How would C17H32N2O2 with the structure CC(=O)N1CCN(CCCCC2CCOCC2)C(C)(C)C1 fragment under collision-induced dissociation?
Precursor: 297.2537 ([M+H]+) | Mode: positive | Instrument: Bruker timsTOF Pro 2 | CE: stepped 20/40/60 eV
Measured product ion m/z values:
<pre>
81.071 : 3
86.061 : 5
96.081 : 2
98.097 : 17
140.107 : 100
184.170 : 6
226.180 : 45
297.254 : 74
</pre>
